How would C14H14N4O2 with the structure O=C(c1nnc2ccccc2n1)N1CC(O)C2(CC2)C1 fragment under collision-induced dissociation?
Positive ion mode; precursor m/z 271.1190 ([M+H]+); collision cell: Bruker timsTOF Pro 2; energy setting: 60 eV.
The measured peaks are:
74.015:163 75.023:503 76.018:199 77.039:129 78.034:24 80.049:37 90.034:22 93.057:37 94.065:101 102.034:999 105.045:34 122.060:20 130.040:113
Collision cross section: 159.4
